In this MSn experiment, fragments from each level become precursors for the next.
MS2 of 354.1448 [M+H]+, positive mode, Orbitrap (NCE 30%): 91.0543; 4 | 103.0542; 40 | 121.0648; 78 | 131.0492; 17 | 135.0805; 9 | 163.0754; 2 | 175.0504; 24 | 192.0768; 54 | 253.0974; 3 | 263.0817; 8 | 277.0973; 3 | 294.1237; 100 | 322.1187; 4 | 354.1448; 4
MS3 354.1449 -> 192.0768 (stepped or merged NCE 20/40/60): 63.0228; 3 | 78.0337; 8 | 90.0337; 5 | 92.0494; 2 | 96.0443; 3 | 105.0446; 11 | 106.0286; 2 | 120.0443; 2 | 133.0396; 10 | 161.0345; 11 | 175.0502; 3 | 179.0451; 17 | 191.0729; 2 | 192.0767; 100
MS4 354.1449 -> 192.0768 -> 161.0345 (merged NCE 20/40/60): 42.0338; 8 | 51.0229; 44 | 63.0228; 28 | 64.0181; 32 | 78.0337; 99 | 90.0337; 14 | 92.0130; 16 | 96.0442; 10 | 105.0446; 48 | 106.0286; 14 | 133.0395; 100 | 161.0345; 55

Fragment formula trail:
C19H20N3O4+ -(C10H10O2)-> C9H10N3O2+ -(CH5N)-> C8H5N2O2+
Provide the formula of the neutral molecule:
C19H19N3O4
What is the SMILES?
COC(=O)C(Cc1ccccc1)NC(=O)c1cc(C)nc2onc(C)c12
